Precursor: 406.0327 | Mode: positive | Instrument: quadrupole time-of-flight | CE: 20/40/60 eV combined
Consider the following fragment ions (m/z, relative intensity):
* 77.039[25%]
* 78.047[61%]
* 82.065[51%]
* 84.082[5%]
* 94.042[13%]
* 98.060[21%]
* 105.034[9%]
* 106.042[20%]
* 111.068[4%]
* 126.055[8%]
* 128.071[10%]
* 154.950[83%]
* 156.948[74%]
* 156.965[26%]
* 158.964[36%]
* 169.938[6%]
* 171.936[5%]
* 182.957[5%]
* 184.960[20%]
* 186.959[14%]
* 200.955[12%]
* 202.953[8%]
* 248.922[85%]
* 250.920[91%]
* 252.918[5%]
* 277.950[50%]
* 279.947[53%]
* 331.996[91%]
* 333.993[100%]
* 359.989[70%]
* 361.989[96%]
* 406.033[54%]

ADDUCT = [M+H]+
NEUTRAL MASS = 405.0246
FORMULA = C15H20BrNO5S
PRECURSOR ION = C15H21BrNO5S+
DIAGNOSTIC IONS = 77.039 = phenyl
SMILES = CCOC(=O)C1CCN(S(=O)(=O)c2cc(Br)ccc2OC)CC1
